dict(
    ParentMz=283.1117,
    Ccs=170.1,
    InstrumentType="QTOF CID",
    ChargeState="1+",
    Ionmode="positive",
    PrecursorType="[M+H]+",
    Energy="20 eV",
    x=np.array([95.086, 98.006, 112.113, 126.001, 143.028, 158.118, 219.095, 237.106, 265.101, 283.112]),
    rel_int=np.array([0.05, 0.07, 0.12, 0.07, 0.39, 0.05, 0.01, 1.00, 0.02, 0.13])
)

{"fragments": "237.106 C12H17N2OS+; 143.028 C5H7N2OS+; 112.113 C7H14N+", "formula": "C13H18N2O3S", "rdbe": "6", "groups": "carboxylic acid, amide, thiazole", "smiles": "O=C(Cc1cscn1)NC(C(=O)O)C1CCCCC1"}
